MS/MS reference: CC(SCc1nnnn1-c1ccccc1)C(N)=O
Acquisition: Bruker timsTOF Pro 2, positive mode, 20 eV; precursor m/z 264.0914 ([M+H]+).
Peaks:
> 30 %: [131.061]
5–30 %: [104.051 118.033 145.076 163.033 176.054 191.065 219.069 247.066]
≤ 5 %: [159.057 160.064 162.037 221.075 264.092]
Collision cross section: 155.1
